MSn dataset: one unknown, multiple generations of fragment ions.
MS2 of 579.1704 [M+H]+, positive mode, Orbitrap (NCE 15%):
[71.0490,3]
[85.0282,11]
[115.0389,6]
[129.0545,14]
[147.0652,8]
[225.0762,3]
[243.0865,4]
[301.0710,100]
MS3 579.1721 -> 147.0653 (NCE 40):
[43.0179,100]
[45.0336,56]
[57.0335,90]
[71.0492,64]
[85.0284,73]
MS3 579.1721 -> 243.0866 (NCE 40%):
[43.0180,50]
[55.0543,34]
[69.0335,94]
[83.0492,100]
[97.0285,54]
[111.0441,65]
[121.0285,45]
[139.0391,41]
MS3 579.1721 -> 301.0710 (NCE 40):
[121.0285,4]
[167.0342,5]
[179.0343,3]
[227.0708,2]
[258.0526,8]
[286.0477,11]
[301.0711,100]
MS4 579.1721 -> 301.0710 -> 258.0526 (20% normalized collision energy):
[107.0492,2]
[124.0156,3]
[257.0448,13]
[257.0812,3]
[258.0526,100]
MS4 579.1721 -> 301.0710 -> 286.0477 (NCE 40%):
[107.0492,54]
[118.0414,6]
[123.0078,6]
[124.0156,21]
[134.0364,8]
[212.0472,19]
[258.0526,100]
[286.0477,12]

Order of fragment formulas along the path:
C27H31O14+ -(C21H20O10)-> C6H11O4+
C27H31O14+ -(C16H16O8)-> C11H15O6+
C27H31O14+ -(C11H18O8)-> C16H13O6+ -(C2H3O)-> C14H10O5+
C27H31O14+ -(C11H18O8)-> C16H13O6+ -(CH3)-> C15H10O6+
Empirical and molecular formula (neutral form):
C27H30O14
What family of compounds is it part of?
Flavonoid glycosides
Structure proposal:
c1cc(O)ccc1-c1oc2cc(OC)cc(O)c2c(=O)c1OC1OC(CO)C(O)C1OC1OC(C)C(O)C(O)C1O
